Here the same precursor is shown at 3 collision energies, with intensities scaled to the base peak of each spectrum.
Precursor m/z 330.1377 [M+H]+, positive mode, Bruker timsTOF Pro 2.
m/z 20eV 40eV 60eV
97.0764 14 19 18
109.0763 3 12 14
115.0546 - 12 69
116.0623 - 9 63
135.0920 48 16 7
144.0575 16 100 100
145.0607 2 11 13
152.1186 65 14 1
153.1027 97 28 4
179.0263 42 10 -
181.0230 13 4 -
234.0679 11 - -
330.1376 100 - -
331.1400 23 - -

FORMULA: C18H20ClN3O
SMILES: Cc1cc(C)n(C2CN(C(=O)C3CC3c3ccc(Cl)cc3)C2)n1
